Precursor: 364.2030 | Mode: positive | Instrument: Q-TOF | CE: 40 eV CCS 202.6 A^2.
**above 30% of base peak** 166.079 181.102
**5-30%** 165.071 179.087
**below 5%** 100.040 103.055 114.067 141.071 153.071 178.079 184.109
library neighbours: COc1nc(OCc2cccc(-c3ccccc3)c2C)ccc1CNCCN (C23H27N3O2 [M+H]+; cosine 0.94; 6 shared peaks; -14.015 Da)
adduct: [M+H]+
candidate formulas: C22H25N3O2 (+2.9 ppm), C16H27F2N3O4 (-3.4 ppm), C19H29ClF3N (+4.6 ppm), C11H27F2N5O6 (+7.7 ppm); 41 CHNOPSFCl formulas within 10 ppm
formula: C22H25N3O2
precursor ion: C22H26N3O2+
fragments: 181.102 C14H13+; 179.087 C14H11+; 166.079 C13H10+; 165.071 C13H9+; 153.071 C12H9+
smiles: CC(C)c1nnc(CCC(=O)NC(C)c2ccc(-c3ccccc3)cc2)o1
